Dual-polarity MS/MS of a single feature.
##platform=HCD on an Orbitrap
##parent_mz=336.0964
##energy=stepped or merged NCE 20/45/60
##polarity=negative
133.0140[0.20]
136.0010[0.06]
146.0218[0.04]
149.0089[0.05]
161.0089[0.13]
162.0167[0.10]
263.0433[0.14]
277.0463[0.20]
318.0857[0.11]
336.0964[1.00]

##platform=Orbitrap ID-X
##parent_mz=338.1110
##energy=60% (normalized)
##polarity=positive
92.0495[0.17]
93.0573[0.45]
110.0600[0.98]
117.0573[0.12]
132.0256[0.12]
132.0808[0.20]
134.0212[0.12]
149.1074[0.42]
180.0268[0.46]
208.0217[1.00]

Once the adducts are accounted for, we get 337.1037 from 336.0964 as [M-H]-; 337.1037 from 338.1110 as [M+H]+.
Q: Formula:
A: C16H14F3N3O2
Q: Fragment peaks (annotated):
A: from the [M+H]+ precursor, 149.1074 C9H13N2+, 134.0212 C5H3F3N+, 132.0808 C9H10N+, 93.0573 C6H7N+, 92.0495 C6H6N+
Q: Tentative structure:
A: C1(N(Cc2ccccn2)C(=O)c2cc(C(F)(F)F)c[nH]c2=O)CC1
